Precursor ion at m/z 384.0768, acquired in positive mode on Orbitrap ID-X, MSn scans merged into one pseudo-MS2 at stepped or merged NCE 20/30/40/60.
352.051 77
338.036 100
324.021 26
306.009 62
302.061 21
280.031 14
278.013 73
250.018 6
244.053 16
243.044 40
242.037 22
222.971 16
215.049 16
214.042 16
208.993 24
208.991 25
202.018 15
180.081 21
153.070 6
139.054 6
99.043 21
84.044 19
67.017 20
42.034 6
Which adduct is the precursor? [M+H]+
Neutral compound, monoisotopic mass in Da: 383.0691
Which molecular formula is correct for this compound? C18H19Cl2NO4
2D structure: CCOC(=O)C1=C(C)NC(C)=C(C(=O)OC)C1c1cccc(Cl)c1Cl
Which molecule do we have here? felodipine
